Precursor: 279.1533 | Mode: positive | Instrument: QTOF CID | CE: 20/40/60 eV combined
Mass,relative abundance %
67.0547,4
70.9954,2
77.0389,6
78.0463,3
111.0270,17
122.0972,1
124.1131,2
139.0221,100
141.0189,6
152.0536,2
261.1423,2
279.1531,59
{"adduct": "[M+H]+", "neutral_mass": "278.1453", "fragments": "139.0221 C7H7OS+, 111.0270 C6H7S+, 77.0389 C6H5+", "formula": "C15H22N2OS", "smiles": "Cc1cc(C(=O)NCC2CCN(C3CC3)C2)c(C)s1"}
